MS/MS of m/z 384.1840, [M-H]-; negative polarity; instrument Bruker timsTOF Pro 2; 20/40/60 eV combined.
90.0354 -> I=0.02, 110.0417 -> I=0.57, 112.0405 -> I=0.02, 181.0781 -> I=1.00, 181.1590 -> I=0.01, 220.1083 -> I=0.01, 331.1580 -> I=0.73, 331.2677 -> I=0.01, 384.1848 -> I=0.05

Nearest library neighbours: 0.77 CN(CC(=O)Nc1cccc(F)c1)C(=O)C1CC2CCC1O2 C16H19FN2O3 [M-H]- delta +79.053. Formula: C20H24FN5O2. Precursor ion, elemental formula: C20H23FN5O2-. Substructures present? amide; nitrile; benzene ring; pyrazole; aryl fluoride. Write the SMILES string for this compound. Cc1nn(CCC#N)c(C)c1CCC(=O)N(C)CC(=O)Nc1cccc(F)c1. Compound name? 3-[1-(2-cyanoethyl)-3,5-dimethyl-1H-pyrazol-4-yl]-N-{[(3-fluorophenyl)carbamoyl]methyl}-N-methylpropanamide.
